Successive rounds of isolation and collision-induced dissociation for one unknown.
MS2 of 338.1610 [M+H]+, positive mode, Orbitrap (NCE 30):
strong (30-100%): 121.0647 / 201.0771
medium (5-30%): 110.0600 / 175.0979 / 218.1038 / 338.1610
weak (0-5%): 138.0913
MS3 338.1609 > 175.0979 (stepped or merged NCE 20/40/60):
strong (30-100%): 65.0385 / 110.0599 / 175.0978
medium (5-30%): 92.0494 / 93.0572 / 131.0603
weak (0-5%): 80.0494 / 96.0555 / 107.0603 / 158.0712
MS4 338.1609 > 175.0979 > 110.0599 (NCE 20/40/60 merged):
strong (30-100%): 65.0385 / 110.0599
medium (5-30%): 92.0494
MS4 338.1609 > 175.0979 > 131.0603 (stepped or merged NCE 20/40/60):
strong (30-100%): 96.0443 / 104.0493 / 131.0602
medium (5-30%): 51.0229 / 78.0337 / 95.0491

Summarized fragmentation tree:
C18H20N5O2+ -(C9H9NO2)-> C9H11N4+ -(CH4N2)-> C8H7N2+
Question: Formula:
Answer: C18H19N5O2
Question: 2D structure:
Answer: O=C(NCCc1ccc(O)cc1)Nc1ccn(Cc2ccccn2)n1
